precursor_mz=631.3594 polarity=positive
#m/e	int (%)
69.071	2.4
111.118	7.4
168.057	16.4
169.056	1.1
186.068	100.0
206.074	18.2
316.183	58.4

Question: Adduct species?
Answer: [2M+H]+
Question: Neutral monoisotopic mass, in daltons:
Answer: 315.1758
Question: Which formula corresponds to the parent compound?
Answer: C15H23F2N3O2
Question: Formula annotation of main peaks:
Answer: 316.183 C15H24F2N3O2+, 206.074 C7H10F2N3O2+, 186.068 C7H9FN3O2+, 168.057 C7H7FN3O+, 111.118 C8H15+
Question: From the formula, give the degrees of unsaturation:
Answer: 5
Question: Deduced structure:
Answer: CCC1CCCCC1OCC(=O)Nc1c(C(F)F)n[nH]c1C
Question: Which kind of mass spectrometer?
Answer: Bruker timsTOF Pro 2
Question: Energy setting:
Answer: 40 eV
Question: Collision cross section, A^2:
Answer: 254.8
